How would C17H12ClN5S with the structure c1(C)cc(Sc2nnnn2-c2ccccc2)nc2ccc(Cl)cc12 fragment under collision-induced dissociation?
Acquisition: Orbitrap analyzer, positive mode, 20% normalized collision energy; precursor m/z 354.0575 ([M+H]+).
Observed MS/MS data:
major (over 30%): 209.0063. moderate (5 to 30%): 226.0091 326.0516. minor (up to 5%): 117.0449.
